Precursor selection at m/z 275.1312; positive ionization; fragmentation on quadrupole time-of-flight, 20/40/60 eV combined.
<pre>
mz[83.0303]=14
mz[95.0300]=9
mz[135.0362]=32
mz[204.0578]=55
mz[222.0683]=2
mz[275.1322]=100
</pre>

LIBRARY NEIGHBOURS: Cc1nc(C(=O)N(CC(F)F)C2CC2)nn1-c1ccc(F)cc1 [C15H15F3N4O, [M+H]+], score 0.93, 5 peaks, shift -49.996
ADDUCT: [M+H]+
CANDIDATE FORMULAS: C13H22O4S (+0.2 ppm), C12H20FN2O2P (-2.6 ppm), C14H15FN4O (+3.4 ppm), C11H21F3O2S (+9.1 ppm); 21 CHNOPSFCl formulas within 10 ppm
FORMULA: C14H15FN4O
RDBE: 9
SMILES: Cc1nc(C(=O)N2CCCC2)nn1-c1ccc(F)cc1
NAME: 1-(4-fluorophenyl)-5-methyl-3-(pyrrolidine-1-carbonyl)-1H-1,2,4-triazole
